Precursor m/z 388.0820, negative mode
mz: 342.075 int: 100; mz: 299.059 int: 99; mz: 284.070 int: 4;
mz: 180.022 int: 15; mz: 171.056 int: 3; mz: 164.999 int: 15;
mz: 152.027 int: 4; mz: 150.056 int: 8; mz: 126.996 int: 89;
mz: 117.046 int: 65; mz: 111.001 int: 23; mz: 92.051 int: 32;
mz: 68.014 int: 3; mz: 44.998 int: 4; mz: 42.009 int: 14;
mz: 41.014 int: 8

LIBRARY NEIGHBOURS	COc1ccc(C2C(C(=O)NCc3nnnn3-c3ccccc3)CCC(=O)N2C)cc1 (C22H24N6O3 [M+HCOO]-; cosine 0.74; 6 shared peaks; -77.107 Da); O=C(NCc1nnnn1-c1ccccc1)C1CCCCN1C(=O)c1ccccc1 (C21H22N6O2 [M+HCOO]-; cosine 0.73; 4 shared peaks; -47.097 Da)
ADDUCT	[M+HCOO]-
CANDIDATE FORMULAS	C16H14ClN5O2 (+0.6 ppm), C15H14N5O3P (+1.1 ppm), C12H19ClFNO7 (+1.1 ppm), C12H12F3N7S (+3.2 ppm); 44 CHNOPSFCl formulas within 5 ppm
FORMULA	C16H14ClN5O2
FRAGMENTS	342.075 C16H13ClN5O2-; 126.996 C6H4ClO-; 111.001 C6H4Cl-
NEUTRAL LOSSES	CH2O2 (formic acid from the adduct) to 342.075
RDBE	12
SMILES	O=C(COc1ccc(Cl)cc1)NCc1nnnn1-c1ccccc1
INSTRUMENT	Orbitrap ID-X, MSn scans merged into one pseudo-MS2
COLLISION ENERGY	merged NCE 15/20/40/60
